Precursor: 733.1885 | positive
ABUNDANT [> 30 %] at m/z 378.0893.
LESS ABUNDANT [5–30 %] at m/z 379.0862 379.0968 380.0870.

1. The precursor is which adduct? [2M+Na]+
2. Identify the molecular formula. C18H17N3O3S
3. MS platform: Bruker timsTOF Pro 2
4. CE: 60 eV
5. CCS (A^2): 248.9
